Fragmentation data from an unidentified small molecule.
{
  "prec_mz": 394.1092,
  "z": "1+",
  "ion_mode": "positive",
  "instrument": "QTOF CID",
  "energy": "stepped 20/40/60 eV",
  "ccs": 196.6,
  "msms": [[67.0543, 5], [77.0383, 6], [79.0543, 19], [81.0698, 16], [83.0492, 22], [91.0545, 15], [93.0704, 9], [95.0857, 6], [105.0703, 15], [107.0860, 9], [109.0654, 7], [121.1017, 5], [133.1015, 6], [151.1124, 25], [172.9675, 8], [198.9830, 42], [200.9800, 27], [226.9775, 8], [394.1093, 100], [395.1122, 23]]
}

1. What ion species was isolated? [M+H]+
2. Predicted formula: C19H21Cl2N3O2
3. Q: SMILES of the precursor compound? c12nc(CC(=O)NC3C4CCOC4C34CCCC4)cn1cc(Cl)cc2Cl
